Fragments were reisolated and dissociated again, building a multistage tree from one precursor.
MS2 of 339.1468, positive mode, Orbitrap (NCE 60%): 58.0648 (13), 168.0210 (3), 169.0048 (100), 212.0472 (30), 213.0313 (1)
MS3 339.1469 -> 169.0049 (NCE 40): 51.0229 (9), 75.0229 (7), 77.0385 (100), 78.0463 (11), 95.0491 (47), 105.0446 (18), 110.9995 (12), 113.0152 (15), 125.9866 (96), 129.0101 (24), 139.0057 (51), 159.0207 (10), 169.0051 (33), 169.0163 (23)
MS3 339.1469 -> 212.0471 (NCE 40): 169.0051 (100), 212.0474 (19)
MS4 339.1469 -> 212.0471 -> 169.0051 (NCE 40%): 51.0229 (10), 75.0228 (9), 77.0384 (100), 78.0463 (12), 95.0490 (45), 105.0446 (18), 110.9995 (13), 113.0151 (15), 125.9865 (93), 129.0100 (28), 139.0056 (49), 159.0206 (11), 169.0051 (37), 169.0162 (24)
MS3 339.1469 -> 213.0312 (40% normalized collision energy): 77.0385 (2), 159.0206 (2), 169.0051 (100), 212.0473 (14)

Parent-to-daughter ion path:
C17H24ClN2O3+ -(C9H18N2O)-> C8H6ClO2+
C17H24ClN2O3+ -(C7H13NO)-> C10H11ClNO2+ -(C2H5N)-> C8H6ClO2+
C17H24ClN2O3+ -(C7H14N2)-> C10H10ClO3+
Question: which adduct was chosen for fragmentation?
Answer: [M+H]+
Question: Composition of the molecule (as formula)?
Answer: C17H23ClN2O3
Question: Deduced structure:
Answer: CCN1CCC2(CC1)OCCN2C(=O)c1ccc(OC)c(Cl)c1
